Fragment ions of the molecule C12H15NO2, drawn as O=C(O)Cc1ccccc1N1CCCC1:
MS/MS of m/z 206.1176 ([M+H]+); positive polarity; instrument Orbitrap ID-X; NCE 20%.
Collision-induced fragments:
**over 30%** 160.1120 [C11H14N+],206.1175 [C12H16NO2+]
**5 to 30%** 188.1069 [C12H14NO+]
**up to 5%** 146.0600 [C9H8NO+]
